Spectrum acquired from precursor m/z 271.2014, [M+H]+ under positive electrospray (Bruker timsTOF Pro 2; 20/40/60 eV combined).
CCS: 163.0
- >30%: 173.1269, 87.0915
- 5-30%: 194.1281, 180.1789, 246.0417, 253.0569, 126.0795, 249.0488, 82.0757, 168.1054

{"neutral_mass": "270.1943", "precursor_ion": "C14H27N2O3+", "fragments": "173.1269 C8H17N2O2+, 126.0795 C6H10N2O+, 87.0915 C4H11N2+", "formula": "C14H26N2O3", "rdbe": "3", "groups": "amide, methoxy, piperazine", "smiles": "COCCC(=O)N1CCN(C(=O)C(C)C(C)C)CC1"}
